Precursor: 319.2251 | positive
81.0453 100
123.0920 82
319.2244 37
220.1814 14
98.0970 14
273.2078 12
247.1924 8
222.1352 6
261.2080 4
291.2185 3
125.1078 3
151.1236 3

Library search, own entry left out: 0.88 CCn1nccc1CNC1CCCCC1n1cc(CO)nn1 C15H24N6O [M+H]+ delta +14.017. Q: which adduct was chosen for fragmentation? [M+H]+. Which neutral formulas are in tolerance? C16H26N6O (+3.2 ppm), C16H34N2S2 (+4.7 ppm), C11H26F4N6 (+7.3 ppm); 14 CHNOPSFCl formulas within 10 ppm. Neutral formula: C16H26N6O. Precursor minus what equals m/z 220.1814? C3H5N3O. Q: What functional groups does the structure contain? alcohol, secondary amine, pyrazole. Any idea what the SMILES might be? CC(C)n1ccc(CNC2CCCCC2n2cc(CO)nn2)n1. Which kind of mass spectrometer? Bruker timsTOF Pro 2. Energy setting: stepped 20/40/60 eV.
